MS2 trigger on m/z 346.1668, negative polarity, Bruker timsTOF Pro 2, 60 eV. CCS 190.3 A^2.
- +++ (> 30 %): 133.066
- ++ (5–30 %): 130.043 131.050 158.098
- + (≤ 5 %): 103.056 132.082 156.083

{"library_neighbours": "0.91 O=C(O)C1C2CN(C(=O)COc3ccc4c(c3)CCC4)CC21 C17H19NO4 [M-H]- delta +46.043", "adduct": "[M-H]-", "candidate_formulas": "C19H25NO5 (+2.3 ppm), C9H26FN7O4S (-3.0 ppm), C14H23F2N5O3 (-8.1 ppm), C17H24F3NO3 (+9.4 ppm), C14H29Cl2F2N3 (+9.8 ppm); 39 CHNOPSFCl formulas within 10 ppm", "formula": "C19H25NO5", "smiles": "O=C(O)CCN(C(=O)COc1ccc2c(c1)CCC2)C1CCOCC1", "name": "3-[2-(2,3-dihydro-1H-inden-5-yloxy)-N-(oxan-4-yl)acetamido]propanoic acid"}
